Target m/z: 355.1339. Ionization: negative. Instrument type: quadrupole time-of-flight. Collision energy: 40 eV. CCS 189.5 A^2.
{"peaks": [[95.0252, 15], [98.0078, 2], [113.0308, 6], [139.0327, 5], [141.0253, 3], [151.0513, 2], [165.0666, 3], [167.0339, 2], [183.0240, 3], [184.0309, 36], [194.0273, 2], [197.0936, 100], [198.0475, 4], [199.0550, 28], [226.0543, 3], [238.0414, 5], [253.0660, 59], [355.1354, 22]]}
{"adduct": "[M-H]-", "neutral_mass": "356.1406", "precursor_ion": "C16H23N2O5S-", "fragments": "253.0660 C11H13N2O3S-, 238.0414 C10H10N2O3S-, 139.0327 C6H7N2S-", "formula": "C16H24N2O5S", "rdbe": "6", "groups": "ester, amide, methoxy, thiazole", "smiles": "COC(=O)c1nc(NC(=O)CCOC2CCOCC2)sc1C(C)C"}
